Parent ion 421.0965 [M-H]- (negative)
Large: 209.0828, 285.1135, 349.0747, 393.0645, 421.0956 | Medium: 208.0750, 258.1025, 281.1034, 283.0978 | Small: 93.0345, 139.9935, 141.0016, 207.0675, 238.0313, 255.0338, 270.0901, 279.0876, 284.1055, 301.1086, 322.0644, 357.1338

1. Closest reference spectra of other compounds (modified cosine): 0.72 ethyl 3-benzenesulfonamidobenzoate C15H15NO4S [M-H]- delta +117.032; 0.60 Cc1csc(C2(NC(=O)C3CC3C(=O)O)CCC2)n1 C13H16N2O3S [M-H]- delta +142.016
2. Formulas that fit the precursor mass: C17H24Cl2F4O3 (-0.2 ppm), C12H17F3N10S2 (+1.6 ppm), C21H18N4O4S (-2.6 ppm), C13H20ClFN8O3S (-3.3 ppm), C21H24ClFN2S2 (-3.7 ppm); 123 CHNOPSFCl formulas within 5 ppm
3. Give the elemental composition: C21H18N4O4S
4. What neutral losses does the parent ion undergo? C2H4 (ethylene) to 393.0645
5. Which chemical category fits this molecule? Pyridines and derivatives / Bipyridines and oligopyridines
6. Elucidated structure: O=S(=O)(Nc1cncc(-c2ccc3ncc(C(=O)OCC)n3c2)c1)c1ccccc1
7. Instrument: Orbitrap ID-X
8. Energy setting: NCE 45
